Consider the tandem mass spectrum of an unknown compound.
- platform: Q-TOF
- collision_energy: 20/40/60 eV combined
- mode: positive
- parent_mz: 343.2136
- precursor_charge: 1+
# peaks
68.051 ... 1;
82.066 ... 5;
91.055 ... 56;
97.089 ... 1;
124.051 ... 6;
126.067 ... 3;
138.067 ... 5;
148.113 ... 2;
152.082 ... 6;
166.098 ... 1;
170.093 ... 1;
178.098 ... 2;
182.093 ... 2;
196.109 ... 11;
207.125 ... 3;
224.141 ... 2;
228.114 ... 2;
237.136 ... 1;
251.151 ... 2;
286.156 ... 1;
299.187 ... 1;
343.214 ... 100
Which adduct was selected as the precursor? [M+H]+
Composition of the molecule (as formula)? C19H26N4O2
Elucidated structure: CC1CN(Cc2ccccc2)CCN(c2cncc(OCCO)n2)C1
